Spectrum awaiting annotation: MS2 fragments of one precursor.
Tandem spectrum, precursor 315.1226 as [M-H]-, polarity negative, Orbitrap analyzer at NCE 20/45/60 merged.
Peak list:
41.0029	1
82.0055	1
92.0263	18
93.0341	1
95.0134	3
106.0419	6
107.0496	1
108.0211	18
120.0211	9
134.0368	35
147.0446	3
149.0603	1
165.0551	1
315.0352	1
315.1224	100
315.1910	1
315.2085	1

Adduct [M-H]- -> M = 315.1226 + 1.0073 = 316.1299 Da
Got 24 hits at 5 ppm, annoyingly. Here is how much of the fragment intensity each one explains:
C12H21N4O4P -0.5 ppm, 100%
C18H20O5 -3.8 ppm, 100%
C16H19F3O3 +3.9 ppm, 100%
C14H16N6O3 +4.7 ppm, 100%
Tied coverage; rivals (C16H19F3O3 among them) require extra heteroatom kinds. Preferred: C18H20O5, -3.8 ppm, RDBE 9.
Going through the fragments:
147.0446 C9H7O2-, loss of C9H12O3
134.0368 C8H6O2-, loss of C10H13O3
120.0211 C7H4O2-, loss of C11H15O3
106.0419 C7H6O-, loss of C11H13O4
92.0263 C6H4O-, loss of C12H15O4
To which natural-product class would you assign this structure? Shikimates and Phenylpropanoids > Flavonoids
Assigned: Loureirin B / C18H20O5 / COc1cc(OC)c(CCC(=O)c2ccc(O)cc2)c(OC)c1
